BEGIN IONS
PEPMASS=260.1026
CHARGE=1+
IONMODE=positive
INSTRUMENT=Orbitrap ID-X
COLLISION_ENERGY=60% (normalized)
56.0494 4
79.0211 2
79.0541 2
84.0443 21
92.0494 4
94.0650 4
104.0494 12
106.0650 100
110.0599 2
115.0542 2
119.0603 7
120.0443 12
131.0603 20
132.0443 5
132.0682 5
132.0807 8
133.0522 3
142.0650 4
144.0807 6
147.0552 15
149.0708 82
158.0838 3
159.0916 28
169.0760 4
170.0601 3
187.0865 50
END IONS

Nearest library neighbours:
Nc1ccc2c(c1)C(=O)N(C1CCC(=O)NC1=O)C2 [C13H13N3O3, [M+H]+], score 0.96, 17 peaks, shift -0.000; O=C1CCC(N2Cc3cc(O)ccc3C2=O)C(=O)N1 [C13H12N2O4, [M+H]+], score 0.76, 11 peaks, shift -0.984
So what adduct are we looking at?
[M+H]+
Neutral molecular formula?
C13H13N3O3
Unsaturation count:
9
Common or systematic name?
Lenalidomide
Which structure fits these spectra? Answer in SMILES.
Nc1cccc2c1CN(C1CCC(=O)NC1=O)C2=O
